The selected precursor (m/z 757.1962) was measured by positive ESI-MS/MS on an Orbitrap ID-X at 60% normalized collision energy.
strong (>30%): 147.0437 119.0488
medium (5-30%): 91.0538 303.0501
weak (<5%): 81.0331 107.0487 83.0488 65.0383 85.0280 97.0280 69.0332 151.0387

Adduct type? [M+H]+
What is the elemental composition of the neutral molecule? C36H36O18
Top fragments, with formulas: 303.0501 C15H11O7+, 147.0437 C9H7O2+, 119.0488 C8H7O+, 91.0538 C7H7+, 81.0331 C5H5O+
Indicative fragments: 147.0437 = coumaroyl acylium; 91.0538 = benzyl/tropylium
Natural-product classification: Shikimates and Phenylpropanoids > Flavonoids > Flavonols
Canonical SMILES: C1(O)C(O)C(COC(=O)C=Cc2ccc(O)cc2)OC(OC2C(Oc3c(-c4ccc(O)c(O)c4)oc4cc(O)cc(O)c4c3=O)OC(C)C(O)C2O)C1O
Common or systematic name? Quercetin 3-O-[2''-O-(6'''-O-p-coumaroyl)-b-D-glucopyranosyl]-a-L-rhamnopyranoside
